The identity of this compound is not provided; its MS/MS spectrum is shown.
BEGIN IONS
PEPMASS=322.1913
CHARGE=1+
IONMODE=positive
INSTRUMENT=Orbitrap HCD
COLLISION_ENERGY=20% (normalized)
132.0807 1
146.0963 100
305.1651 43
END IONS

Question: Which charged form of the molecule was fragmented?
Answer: [M+H]+
Question: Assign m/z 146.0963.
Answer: C10H12N+
Question: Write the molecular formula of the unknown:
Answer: C20H23N3O
Question: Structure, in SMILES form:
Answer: NC1c2ccccc2CC1NC(=O)C1(c2cccnc2)CCCC1
